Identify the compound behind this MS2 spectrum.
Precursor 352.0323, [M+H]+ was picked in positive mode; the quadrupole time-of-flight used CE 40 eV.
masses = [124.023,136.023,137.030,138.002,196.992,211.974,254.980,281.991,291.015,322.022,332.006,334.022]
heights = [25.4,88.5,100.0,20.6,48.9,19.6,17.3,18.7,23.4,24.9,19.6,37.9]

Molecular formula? C15H11ClFN3O2S
Elucidated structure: o1nc(-c2ccc(F)cc2Cl)nc1-c1cnc(C2CCCO2)s1
